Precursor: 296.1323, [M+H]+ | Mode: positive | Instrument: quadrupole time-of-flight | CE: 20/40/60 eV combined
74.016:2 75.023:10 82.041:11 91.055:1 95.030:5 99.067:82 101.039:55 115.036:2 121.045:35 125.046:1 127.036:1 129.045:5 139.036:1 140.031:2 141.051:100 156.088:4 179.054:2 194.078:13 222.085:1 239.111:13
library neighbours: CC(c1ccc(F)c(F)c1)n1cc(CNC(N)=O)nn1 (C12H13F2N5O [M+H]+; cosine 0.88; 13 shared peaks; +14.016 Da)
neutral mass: 295.1245
candidate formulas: C13H15F2N5O (+1.9 ppm), C15H21NO3S (+2.7 ppm), C12H20ClF2N3O (-4.3 ppm), C7H17F4N5O3 (-5.9 ppm); 20 CHNOPSFCl formulas within 10 ppm
formula: C13H15F2N5O
groups: urea, benzene ring, aryl fluoride
smiles: CNC(=O)NCc1cn(C(C)c2ccc(F)cc2F)nn1
